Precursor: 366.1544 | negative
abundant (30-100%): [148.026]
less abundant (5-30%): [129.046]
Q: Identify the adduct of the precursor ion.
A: [M-H]-
Q: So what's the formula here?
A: C17H20F3N5O
Q: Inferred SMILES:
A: c1cc(C)c(NC(=O)N(C)CC2CCc3nc(C(F)(F)F)cn3C2)cn1
Q: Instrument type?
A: Bruker timsTOF Pro 2
Q: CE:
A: 60 eV
Q: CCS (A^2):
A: 197.1
